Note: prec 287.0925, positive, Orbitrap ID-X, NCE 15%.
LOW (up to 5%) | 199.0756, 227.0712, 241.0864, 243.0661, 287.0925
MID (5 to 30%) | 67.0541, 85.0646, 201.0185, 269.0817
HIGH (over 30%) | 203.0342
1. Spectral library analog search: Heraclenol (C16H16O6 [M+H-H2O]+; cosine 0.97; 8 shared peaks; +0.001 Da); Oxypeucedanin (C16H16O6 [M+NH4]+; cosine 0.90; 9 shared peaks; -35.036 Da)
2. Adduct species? [M+H]+
3. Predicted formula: C16H14O5
4. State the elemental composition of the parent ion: C16H15O5+
5. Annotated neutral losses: H2O (water) to 269.0817
6. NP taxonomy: Shikimates and Phenylpropanoids; Coumarins; Furocoumarins
7. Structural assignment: o1ccc2cc3ccc(=O)oc3c(OCC3OC3(C)C)c12
8. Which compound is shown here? Heraclenin
